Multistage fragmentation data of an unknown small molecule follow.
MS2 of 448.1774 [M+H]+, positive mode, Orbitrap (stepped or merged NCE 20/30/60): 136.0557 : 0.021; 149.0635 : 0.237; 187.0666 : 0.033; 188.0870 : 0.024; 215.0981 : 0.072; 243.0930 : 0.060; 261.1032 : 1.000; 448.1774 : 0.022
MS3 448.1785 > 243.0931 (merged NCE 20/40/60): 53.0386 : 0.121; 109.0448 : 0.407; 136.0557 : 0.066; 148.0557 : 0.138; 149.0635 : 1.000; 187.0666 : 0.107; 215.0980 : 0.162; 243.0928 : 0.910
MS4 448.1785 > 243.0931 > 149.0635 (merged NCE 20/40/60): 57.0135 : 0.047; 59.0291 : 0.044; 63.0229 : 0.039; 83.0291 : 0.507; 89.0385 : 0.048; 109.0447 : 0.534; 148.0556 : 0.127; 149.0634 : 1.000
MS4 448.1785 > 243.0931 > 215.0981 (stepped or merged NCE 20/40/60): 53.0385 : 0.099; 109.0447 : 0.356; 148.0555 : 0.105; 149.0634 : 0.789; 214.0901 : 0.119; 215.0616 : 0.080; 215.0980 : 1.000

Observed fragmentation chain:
C24H23FN5O3+ -(C10H11N3O2)-> C14H12FN2O+ -(CO)-> C13H12FN2+
{"formula": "C24H22FN5O3", "smiles": "Cc1ccc(-n2nc(C(=O)Nc3cccc(C4(C)NC(=O)NC4=O)c3)c3c2CCC3)c(F)c1"}
